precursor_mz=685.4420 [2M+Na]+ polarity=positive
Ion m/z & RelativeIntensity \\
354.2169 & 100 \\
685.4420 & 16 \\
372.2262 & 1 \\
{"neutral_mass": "331.2260", "formula": "C19H29N3O2", "instrument": "Bruker timsTOF Pro 2", "collision_energy": "20 eV", "ccs": "281.6"}
